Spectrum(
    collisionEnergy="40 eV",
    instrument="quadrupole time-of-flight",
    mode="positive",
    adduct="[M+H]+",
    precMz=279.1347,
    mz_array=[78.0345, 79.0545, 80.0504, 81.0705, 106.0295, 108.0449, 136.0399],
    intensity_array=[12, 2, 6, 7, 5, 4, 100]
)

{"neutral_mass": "278.1267", "fragments": "136.0399 C7H6NO2+, 108.0449 C6H6NO+, 106.0295 C6H4NO+, 81.0705 C6H9+, 80.0504 C5H6N+, 78.0345 C5H4N+", "formula": "C14H18N2O4", "groups": "carboxylic acid, amide, methoxy, pyridine", "name": "4-(2-methoxypyridine-3-amido)cyclohexane-1-carboxylic acid", "smiles": "COc1ncccc1C(=O)NC1CCC(C(=O)O)CC1"}
